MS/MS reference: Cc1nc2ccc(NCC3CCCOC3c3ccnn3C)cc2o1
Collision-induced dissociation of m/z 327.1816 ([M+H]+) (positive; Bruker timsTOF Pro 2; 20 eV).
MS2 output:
strong (>30%): 179.1178 [C10H15N2O+] 327.1812 [C18H23N4O2+]
medium (5-30%): 95.0603 [C5H7N2+] 135.0922 [C8H11N2+] 161.0710 [C9H9N2O+] 161.1082 [C10H13N2+] 167.1182 [C9H15N2O+] 232.1218 [C13H16N2O2+]
weak (<5%): 136.0999 [C8H12N2+] 149.0707 [C8H9N2O+] 187.0861 [C11H11N2O+] 231.1122 [C13H15N2O2+]
Ion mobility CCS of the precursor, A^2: 184.0
